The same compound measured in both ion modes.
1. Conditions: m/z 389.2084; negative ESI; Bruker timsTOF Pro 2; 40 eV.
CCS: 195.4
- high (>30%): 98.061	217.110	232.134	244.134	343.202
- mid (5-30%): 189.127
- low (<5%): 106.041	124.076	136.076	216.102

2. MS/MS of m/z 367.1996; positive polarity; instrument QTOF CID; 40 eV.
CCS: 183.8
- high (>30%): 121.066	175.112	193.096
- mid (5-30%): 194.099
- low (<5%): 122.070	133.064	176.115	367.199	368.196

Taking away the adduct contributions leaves 344.2102 from 389.2084 as [M+HCOO]-, 344.2104 from 367.1996 as [M+Na]+.
1. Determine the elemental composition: C20H28N2O3
2. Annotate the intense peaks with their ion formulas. from the [M+Na]+ precursor, 193.096 C8H14N2NaO2+, 175.112 C12H15O+, 121.066 C8H9O+
3. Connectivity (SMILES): COc1ccc(C2(NC(=O)CCNC(=O)C3CC3C)CCCC2)cc1
